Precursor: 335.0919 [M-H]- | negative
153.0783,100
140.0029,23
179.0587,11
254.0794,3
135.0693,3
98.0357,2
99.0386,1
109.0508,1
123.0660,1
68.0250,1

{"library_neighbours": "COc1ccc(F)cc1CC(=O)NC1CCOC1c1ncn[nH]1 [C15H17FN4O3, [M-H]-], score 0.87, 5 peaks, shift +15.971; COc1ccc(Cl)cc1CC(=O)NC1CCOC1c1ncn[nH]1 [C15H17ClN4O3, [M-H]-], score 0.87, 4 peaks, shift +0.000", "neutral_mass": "336.0989", "formula": "C15H17ClN4O3", "rdbe": "9", "smiles": "COc1cccc(Cl)c1CC(=O)NC1CCOC1c1ncn[nH]1", "instrument": "Bruker timsTOF Pro 2", "collision_energy": "40 eV", "ccs": "178.7"}
